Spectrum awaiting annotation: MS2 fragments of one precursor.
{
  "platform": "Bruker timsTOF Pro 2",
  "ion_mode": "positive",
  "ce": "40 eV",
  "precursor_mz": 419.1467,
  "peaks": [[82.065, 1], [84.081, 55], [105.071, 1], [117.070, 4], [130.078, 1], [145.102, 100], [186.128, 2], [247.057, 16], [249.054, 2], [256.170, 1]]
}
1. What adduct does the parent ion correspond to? [M+H]+
2. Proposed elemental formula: C21H26N2O3S2
3. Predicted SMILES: O=C(Cc1ccc2c(c1)CCCC2)N1CCC(NS(=O)(=O)c2cccs2)CC1
